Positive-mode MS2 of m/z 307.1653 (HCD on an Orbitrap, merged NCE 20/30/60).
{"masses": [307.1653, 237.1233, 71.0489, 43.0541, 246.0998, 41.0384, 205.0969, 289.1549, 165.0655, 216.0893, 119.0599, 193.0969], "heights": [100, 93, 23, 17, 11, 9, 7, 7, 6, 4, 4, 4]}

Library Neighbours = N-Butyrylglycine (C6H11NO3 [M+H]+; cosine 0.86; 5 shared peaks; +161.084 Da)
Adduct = [M+H]+
Formula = C16H22N2O4
Fragments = 246.0998 C13H14N2O3+, 237.1233 C12H17N2O3+, 71.0489 C4H7O+, 43.0541 C3H7+, 41.0384 C3H5+
Smiles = CCCC(=O)Nc1cc(C(=O)OC)ccc1N1CCOCC1
